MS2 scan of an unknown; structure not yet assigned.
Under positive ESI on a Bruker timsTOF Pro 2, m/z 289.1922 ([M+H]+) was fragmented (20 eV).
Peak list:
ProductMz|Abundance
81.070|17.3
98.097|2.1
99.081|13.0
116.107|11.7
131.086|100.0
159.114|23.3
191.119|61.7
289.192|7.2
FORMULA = C17H24N2O2
SMILES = c12cccc(C)c1CCC2NC(=O)NC(C)(CO)C1CC1
